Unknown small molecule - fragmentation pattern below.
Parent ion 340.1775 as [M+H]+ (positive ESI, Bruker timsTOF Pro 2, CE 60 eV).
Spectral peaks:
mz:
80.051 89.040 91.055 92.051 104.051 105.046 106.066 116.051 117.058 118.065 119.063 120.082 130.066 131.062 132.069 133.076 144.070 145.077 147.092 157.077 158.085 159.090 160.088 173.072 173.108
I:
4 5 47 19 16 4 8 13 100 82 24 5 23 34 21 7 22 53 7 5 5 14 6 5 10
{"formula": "C18H21N5O2", "smiles": "O=C1CC(NCc2nc(C3CC3)no2)C(c2cccnc2)N1C1CC1"}
